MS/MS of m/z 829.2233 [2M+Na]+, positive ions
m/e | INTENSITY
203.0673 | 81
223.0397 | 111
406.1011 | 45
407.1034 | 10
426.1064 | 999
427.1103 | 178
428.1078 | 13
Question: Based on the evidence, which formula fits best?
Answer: C20H19F2N3O2S
Question: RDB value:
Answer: 12
Question: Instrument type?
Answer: Bruker timsTOF Pro 2
Question: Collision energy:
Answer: 40 eV
Question: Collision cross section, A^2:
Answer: 289.0
